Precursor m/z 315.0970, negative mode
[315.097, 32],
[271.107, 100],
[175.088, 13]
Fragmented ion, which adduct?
[M-H]-
What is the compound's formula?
C14H15F3N2O3
Sum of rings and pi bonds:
7
Structural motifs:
carboxylic acid; amide; pyridine; trifluoromethyl
Best-matching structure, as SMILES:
O=C(O)c1ccc(C(=O)N(CCC(F)(F)F)CC2CC2)cn1
Which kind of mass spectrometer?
Bruker timsTOF Pro 2
Collision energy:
20 eV
Collision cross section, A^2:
179.9
